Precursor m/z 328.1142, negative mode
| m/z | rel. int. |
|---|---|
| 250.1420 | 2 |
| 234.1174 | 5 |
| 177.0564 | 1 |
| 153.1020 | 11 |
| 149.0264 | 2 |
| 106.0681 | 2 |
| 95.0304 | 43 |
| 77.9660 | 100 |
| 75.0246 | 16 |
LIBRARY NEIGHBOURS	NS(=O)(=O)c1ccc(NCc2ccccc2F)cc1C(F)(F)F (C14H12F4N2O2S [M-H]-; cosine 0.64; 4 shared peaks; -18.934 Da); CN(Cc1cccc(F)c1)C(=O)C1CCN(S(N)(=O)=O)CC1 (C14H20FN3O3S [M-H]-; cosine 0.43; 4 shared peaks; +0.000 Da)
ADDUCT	[M-H]-
CANDIDATE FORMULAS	C14H20FN3O3S (+1.6 ppm), C9H15F4N7O2 (-2.6 ppm), C11H18F3N3O5 (+4.9 ppm), C11H24FN3O3S2 (-8.6 ppm), C10H22ClFN5O2P (+9.4 ppm); 52 CHNOPSFCl formulas within 10 ppm
FORMULA	C14H20FN3O3S
PRECURSOR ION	C14H19FN3O3S-
FRAGMENTS	153.1020 C8H13N2O-; 95.0304 C6H4F-; 77.9660 NO2S-
SMILES	CC(NC(=O)C1CCN(S(N)(=O)=O)CC1)c1cccc(F)c1
INSTRUMENT	Bruker timsTOF Pro 2
COLLISION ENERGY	60 eV
CCS	172.7
